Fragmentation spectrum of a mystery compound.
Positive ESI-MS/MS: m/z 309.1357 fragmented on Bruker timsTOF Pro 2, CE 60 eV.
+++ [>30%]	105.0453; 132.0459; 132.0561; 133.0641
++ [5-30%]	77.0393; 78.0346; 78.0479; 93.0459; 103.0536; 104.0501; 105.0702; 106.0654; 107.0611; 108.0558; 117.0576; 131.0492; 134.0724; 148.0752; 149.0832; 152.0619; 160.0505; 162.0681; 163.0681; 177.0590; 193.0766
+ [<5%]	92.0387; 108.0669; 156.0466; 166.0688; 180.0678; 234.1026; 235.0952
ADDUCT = [M+H]+
NEUTRAL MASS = 308.1273
PRECURSOR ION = C17H17N4O2+
FRAGMENTS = 134.0724 C7H8N3+, 133.0641 C9H9O+, 132.0561 C7H6N3+, 132.0459 C8H6NO+, 77.0393 C6H5+
DIAGNOSTIC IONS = 77.0393 = phenyl
FORMULA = C17H16N4O2
RDBE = 12
GROUPS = amide; phenol; benzene ring; pyridine; pyrazole
SMILES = Cc1[nH]nc2ncc(C(=O)N3CCCc4cccc(O)c43)cc12
